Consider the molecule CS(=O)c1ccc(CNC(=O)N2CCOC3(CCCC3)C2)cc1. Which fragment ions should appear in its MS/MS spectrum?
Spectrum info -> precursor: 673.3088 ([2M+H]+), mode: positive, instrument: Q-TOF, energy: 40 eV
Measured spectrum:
• 142.1230 [87%] (C8H16NO+)
• 153.0366 [5%] (C8H9OS+)
• 170.0637 [12%] (C8H12NOS+)
• 196.0427 [4%] (C9H10NO2S+)
• 257.0957 [17%] (C11H17N2O3S+)
• 337.1581 [100%] (C17H25N2O3S+)
CCS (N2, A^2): 250.8
